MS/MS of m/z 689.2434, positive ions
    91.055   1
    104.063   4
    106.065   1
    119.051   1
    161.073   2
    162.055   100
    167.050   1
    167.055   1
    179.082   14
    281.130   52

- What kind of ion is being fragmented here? [2M+H]+
- Assigned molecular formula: C18H20N2O3S
- Assign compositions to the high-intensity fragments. 281.130 C17H17N2O2+, 179.082 C9H11N2O2+, 162.055 C9H8NO2+, 104.063 C8H8+
- Groups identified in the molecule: amide, benzene ring
- Connectivity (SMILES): CNC(=O)c1cccc(C(=O)NC(CS(C)=O)c2ccccc2)c1
- Chemical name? N1-(2-methanesulfinyl-1-phenylethyl)-N3-methylbenzene-1,3-dicarboxamide
- Which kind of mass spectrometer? Bruker timsTOF Pro 2
- CE: 60 eV
- CCS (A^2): 250.8
